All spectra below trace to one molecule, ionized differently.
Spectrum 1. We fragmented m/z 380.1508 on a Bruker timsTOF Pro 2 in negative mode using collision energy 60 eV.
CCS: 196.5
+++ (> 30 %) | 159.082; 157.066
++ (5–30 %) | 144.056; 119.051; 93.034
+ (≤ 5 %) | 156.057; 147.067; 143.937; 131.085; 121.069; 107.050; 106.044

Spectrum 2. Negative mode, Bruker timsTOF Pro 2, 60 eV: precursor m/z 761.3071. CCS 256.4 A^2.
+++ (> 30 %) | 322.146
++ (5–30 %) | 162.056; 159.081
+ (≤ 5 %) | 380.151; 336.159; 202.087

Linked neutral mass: 381.1581 from 380.1508 as [M-H]-; 381.1572 from 761.3071 as [2M-H]-
Formula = C22H23NO5
Fragments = from the [M-H]- precursor, 159.082 C11H11O-; 157.066 C11H9O-; 144.056 C10H8O-; 119.051 C8H7O-; 93.034 C6H5O-
Smiles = Cc1ccc(C)c2c(C)c(C(=O)NCCc3ccc(OCC(=O)O)cc3)oc12
